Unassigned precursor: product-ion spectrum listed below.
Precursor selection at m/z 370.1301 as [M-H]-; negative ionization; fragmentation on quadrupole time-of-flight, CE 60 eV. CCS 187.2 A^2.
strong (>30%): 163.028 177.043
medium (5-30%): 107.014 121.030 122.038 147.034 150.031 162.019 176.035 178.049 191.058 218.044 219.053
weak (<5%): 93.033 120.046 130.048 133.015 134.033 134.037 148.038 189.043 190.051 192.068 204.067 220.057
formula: C20H21NO6
smiles: COc1cc(C(=O)N2CCOC(C(=O)O)C2)ccc1OCc1ccccc1
